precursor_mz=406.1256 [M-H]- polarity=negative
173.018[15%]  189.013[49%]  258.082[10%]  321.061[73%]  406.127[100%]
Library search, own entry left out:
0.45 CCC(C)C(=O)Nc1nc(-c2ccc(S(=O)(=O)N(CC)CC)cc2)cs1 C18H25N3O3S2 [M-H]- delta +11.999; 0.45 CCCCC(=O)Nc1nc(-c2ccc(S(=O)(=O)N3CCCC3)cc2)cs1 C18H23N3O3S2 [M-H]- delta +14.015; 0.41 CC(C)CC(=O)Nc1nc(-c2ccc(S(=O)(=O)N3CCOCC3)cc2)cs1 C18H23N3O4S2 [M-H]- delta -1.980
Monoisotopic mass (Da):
407.1337
What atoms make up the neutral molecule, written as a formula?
C19H25N3O3S2
Peak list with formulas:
258.082 C14H14N2OS-; 173.018 C9H5N2S-
m/z 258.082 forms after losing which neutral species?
C5H10NO2S
Which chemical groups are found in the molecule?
sulfonamide, benzene ring, piperidine, thiazole
Suggested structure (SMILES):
O=S(=O)(c1ccc(-c2csc(NCC3CCCO3)n2)cc1)N1CCCCC1
Instrument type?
Bruker timsTOF Pro 2
CE:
stepped 20/40/60 eV
Collision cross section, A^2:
207.8
